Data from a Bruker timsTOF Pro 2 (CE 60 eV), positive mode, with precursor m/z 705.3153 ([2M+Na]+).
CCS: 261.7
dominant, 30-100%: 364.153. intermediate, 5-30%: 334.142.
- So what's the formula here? C20H23NO4
- What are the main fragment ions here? 364.153 C20H23NNaO4+; 334.142 C19H21NNaO3+
- Which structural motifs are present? amide; alcohol; methoxy; benzene ring
- Compound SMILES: COc1ccccc1CN(CCO)C(=O)C1OCCc2ccccc21
